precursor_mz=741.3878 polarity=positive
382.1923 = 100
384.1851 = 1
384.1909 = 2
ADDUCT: [2M+Na]+
FORMULA: C20H26FN3O2
INSTRUMENT: Bruker timsTOF Pro 2
COLLISION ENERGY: 20 eV
